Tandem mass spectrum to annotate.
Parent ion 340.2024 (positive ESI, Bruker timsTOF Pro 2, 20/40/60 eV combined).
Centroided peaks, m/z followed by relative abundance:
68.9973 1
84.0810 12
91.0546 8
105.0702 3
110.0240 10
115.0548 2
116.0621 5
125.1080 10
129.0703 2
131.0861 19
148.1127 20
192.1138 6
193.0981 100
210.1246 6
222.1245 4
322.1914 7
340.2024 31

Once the [M+H]+ adduct is accounted for, M = 340.2024 - 1.0073 = 339.1951 Da.
Within 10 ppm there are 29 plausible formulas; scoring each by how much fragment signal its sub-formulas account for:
C20H25N3O2 +1.3 ppm, 100%
C17H26FN3O3 -2.1 ppm, 97%
C17H29N3O2S -8.6 ppm, 97%
Consensus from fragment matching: C20H25N3O2 (+1.3 ppm error, RDBE 10).
So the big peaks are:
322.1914 C20H24N3O+, loss of water (H2O)
210.1246 C10H16N3O2+, loss of C10H10
193.0981 C10H13N2O2+, loss of C10H13N
192.1138 C10H14N3O+, loss of C10H12O
148.1127 C10H14N+, loss of C10H12N2O2
131.0861 C10H11+, loss of C10H15N3O2
125.1080 C7H13N2+, loss of C13H13NO2
116.0621 C9H8+, loss of C11H18N3O2
91.0546 C7H7+, loss of C13H19N3O2; benzyl/tropylium
Fragmentation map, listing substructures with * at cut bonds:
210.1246 *NC(=O)c1c(C)nc(C(C)(C)C)[nH]c1=O
193.0981 *C(=O)c1c(C)nc(C(C)(C)C)[nH]c1=O
148.1127 *NC1CC1c1ccccc1C
131.0861 *C1CC1c1ccccc1C
It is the C20H25N3O2 compound drawn as Cc1ccccc1C1CC1NC(=O)c1c(C)nc(C(C)(C)C)[nH]c1=O.
